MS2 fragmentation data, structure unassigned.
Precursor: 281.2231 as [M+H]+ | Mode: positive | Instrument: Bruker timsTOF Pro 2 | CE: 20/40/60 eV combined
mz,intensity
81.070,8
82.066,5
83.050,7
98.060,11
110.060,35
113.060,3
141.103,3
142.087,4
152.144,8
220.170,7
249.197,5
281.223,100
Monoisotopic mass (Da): 280.2151. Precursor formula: C16H29N2O2+. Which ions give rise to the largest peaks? 152.144 C10H18N+; 110.060 C6H8NO+; 98.060 C5H8NO+. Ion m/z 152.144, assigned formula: C10H18N+. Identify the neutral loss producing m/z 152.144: C6H11NO2. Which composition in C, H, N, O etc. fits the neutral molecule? C16H28N2O2. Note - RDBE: 4. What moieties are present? amide, methoxy, secondary amine, pyrrolidine. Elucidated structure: COCC1(C(=O)NC2CCC3CCCC3C2)CCNC1.
